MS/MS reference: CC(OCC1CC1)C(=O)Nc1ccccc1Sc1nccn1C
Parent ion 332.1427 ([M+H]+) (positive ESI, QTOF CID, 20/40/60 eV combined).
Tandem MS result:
332.1430 ; intensité 100 = C17H22N3O2S+
206.0752 ; intensité 37 = C10H12N3S+
278.0963 ; intensité 21 = C13H16N3O2S+
93.0580 ; intensité 15 = C6H7N+
216.0590 ; intensité 13 = C11H10N3S+
232.0905 ; intensité 11 = C12H14N3S+
113.0176 ; intensité 11 = C4H5N2S+
83.0607 ; intensité 10 = C4H7N2+
260.1214 ; intensité 9 = C14H18N3S+
106.0660 ; intensité 7 = C7H8N+
114.0252 ; intensité 6 = C4H6N2S+
286.1365 ; intensité 6 = C16H20N3S+
71.9908 ; intensité 4
124.0222 ; intensité 3 = C6H6NS+
150.0380 ; intensité 3 = C8H8NS+
118.0657 ; intensité 3 = C8H8N+
Collision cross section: 178.5
